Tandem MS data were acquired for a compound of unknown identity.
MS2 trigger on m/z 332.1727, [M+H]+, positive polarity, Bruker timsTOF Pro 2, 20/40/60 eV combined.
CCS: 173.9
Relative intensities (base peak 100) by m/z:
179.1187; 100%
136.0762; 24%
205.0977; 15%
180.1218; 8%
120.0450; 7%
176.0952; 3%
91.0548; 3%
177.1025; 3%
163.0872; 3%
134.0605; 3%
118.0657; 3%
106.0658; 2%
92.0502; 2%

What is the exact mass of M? 331.1644
Parent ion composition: C16H22N5O3+
Write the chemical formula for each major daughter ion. 205.0977 C11H13N2O2+; 179.1187 C10H15N2O+; 136.0762 C8H10NO+; 120.0450 C7H6NO+
Fragment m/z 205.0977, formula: C11H13N2O2+
What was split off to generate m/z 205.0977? C5H9N3O
Suggest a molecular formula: C16H21N5O3
Anyone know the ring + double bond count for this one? 9
Structural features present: phenol; aniline nitrogen; urea; benzene ring; piperazine
Record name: 4-(2-hydroxyphenyl)-N-[2-(3-methyl-1,2,4-oxadiazol-5-yl)ethyl]piperazine-1-carboxamide
Elucidated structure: O=C(NCCc1nc(C)no1)N1CCN(c2ccccc2O)CC1
